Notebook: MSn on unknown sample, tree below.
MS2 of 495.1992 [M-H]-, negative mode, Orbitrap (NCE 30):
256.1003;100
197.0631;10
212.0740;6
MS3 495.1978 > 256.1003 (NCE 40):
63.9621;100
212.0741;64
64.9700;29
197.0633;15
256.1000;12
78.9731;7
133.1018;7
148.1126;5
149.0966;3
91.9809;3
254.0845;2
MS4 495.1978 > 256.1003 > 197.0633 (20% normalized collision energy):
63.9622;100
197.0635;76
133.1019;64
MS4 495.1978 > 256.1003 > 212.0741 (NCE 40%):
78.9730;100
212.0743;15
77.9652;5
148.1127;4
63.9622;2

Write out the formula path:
C24H35N2O5S2- -(C12H17NO2S)-> C12H18NO3S- -(C2H5NO)-> C10H13O2S-
C24H35N2O5S2- -(C12H17NO2S)-> C12H18NO3S- -(C2H4O)-> C10H14NO2S-
- What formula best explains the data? C24H36N2O5S2
- Inferred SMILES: N(CCO)(CCNS(=O)(=O)c1c(C)c(C)cc(C)c1C)S(=O)(=O)c1c(C)c(C)cc(C)c1C
